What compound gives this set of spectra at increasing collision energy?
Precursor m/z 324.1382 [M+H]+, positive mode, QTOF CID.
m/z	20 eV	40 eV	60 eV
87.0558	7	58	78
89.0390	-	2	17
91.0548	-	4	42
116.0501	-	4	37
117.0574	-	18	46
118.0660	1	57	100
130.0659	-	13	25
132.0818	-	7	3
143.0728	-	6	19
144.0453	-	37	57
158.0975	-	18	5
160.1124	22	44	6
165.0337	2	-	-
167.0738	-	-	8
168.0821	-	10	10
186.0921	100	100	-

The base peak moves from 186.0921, C12H12NO+, at the lowest energy to 118.0660, C8H8N+, at the highest.
1. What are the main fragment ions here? 186.0921 C12H12NO+, 168.0821 C12H10N+, 160.1124 C11H14N+, 158.0975 C11H12N+, 144.0453 C9H6NO+, 143.0728 C10H9N+, 130.0659 C9H8N+, 118.0660 C8H8N+
2. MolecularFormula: C15H21N3O3S
3. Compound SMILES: c1cccc2c1cc(C(=O)NCCNS(C)(=O)=O)n2CCC
